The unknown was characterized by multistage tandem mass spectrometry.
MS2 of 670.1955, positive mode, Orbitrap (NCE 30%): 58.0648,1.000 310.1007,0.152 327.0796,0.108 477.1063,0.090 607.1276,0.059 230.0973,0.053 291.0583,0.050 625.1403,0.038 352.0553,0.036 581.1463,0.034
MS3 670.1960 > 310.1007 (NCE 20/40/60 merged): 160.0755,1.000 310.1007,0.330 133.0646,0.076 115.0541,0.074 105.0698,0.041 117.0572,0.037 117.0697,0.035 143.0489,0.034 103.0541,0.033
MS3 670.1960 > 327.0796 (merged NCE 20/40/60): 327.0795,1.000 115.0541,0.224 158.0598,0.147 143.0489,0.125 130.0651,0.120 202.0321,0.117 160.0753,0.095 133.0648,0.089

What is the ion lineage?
C35H33FN5O4S2+ -(C18H17FN2O3S)-> C17H16N3OS+
C35H33FN5O4S2+ -(C18H18FN3OS)-> C17H15N2O3S+
{"adduct": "[M+H]+", "formula": "C35H32FN5O4S2", "class": "Organoheterocyclic compounds / Tetrahydroisoquinolines", "smiles": "CN(C)CC#Cc1ccc(OCCCc2sc(N3CCc4cccc(C(=O)Nc5nc6ccccc6s5)c4C3)nc2C(=O)O)c(F)c1"}
